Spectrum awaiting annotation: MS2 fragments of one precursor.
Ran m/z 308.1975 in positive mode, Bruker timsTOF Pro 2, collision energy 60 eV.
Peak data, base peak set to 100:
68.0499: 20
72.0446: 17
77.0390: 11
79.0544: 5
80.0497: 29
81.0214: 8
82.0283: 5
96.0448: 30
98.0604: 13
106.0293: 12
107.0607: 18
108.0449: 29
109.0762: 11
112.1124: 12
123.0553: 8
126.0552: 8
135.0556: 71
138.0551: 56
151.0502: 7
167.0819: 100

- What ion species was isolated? [M+H]+
- Molecule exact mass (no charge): 307.1896
- What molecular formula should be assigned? C16H25N3O3
- Translate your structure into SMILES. COC(=O)c1c(C)nn(CC(=O)N2C(C)CCCC2C)c1C
- Best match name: methyl 1-[2-(2,6-dimethylpiperidin-1-yl)-2-oxoethyl]-3,5-dimethyl-1H-pyrazole-4-carboxylate
